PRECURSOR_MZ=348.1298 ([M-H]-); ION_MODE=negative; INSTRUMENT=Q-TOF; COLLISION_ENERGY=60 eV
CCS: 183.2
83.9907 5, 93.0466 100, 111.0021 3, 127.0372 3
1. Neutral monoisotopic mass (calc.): 349.1373
2. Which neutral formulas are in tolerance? C16H20FN5OS (-0.5 ppm), C17H26Cl2FNO (-1.4 ppm), C11H24FNO10 (-3.9 ppm); 63 CHNOPSFCl formulas within 10 ppm
3. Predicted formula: C16H20FN5OS
4. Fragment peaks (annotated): 83.9907 C3H2NS-
5. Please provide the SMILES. C(c1nccs1)N1CC(F)CC1CN(C)C(=O)Nc1cccnc1
6. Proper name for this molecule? 3-{[(2S,4S)-4-fluoro-1-[(1,3-thiazol-2-yl)methyl]pyrrolidin-2-yl]methyl}-3-methyl-1-(pyridin-3-yl)urea
